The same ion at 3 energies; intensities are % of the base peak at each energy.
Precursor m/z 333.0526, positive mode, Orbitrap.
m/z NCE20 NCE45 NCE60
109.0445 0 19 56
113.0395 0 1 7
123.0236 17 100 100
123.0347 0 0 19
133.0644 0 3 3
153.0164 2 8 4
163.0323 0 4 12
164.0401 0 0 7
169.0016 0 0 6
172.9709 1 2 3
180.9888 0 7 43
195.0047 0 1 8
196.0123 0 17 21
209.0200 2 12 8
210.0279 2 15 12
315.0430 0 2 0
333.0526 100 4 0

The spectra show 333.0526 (C16H14FN2OS2+) as the strongest signal at low energy, with 123.0236 (C7H4FO+) taking its place at high energy.
Q: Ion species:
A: [M+H]+
Q: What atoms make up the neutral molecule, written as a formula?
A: C16H13FN2OS2
Q: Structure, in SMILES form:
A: CCc1cc2c(SCC(=O)c3ccc(F)cc3)ncnc2s1
